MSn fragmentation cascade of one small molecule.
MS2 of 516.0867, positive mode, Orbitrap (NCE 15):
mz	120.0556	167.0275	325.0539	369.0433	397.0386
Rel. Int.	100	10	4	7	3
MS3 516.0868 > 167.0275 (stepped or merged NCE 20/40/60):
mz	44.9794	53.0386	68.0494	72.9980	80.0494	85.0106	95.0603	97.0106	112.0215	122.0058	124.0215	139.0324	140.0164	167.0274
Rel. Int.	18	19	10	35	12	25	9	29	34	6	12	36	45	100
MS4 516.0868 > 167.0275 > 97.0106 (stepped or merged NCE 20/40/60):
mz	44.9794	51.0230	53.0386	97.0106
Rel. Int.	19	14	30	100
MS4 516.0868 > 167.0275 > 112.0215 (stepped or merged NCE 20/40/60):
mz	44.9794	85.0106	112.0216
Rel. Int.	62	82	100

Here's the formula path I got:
C19H18N9O5S2+ -(C12H11N7O4S)-> C7H7N2OS+ -(C2HNO)-> C5H6NS+
Adduct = [M]+
Formula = C19H18N9O5S2+
Name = Cefozopran
Smiles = OC(=O)C1=C(C[n+]2ccn3ncccc32)CSC2C(NC(=O)C(=NOC)c3nsc(N)n3)C(=O)N12
